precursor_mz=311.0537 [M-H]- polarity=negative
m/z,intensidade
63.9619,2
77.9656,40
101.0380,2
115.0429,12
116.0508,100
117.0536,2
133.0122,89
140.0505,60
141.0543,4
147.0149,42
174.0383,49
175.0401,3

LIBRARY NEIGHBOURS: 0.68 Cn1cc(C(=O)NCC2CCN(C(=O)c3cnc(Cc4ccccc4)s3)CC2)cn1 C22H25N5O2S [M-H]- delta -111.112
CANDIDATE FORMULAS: C7H13ClF4N4O3 (-0.8 ppm), C8H11F3N6O2S (-2.1 ppm), C13H16N2O3S2 (+2.4 ppm), C13H11ClF2N4O (+6.5 ppm), C15H17ClO3S (+7.3 ppm); 72 CHNOPSFCl formulas within 10 ppm
FORMULA: C13H16N2O3S2
FRAGMENTS: 174.0383 C10H8NS-; 77.9656 NO2S-
NAME: N-[(2R)-2-hydroxypropyl]-2-methyl-5-phenyl-1,3-thiazole-4-sulfonamide
SMILES: O=S(=O)(NCC(C)O)c1nc(C)sc1-c1ccccc1
INSTRUMENT: Bruker timsTOF Pro 2
COLLISION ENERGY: 60 eV
CCS: 171.4
